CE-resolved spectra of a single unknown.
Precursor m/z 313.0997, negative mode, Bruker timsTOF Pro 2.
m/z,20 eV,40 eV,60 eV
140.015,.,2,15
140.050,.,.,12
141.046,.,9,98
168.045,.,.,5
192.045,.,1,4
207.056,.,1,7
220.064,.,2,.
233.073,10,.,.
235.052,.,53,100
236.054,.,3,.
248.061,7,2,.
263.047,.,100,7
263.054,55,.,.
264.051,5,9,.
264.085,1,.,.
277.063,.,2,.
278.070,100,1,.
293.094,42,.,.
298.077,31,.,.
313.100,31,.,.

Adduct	[M-H]-
Fragments	298.077 C16H11FN2O3-, 293.094 C17H13N2O3-, 278.070 C16H10N2O3-, 263.047 C15H7N2O3-, 141.046 C9H5N2-
Formula	C17H15FN2O3
Smiles	COc1cc(F)c(NC(=O)c2cc3ccccc3[nH]2)cc1OC
